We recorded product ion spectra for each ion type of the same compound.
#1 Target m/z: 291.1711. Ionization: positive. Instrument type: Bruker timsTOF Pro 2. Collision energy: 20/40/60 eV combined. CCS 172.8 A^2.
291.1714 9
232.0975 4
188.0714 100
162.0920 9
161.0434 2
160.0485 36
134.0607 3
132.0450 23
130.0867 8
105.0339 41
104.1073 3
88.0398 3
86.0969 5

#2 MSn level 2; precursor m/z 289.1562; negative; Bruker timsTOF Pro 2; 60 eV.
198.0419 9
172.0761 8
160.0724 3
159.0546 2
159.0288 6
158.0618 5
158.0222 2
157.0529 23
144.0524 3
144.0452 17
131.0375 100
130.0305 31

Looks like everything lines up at 290.1638 from 291.1711 as [M+H]+, 290.1635 from 289.1562 as [M-H]- neutral.
1. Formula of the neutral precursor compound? C16H22N2O3
2. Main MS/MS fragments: from the [M-H]- precursor, 198.0419 C11H6N2O2-, 157.0529 C10H7NO-, 144.0452 C9H6NO-, 131.0375 C8H5NO-, 130.0305 C8H4NO-
3. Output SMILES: CCCN(CCO)C(=O)c1cc2ccc(OCC)cc2[nH]1
4. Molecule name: 6-ethoxy-N-(2-hydroxyethyl)-N-propyl-1H-indole-2-carboxamide
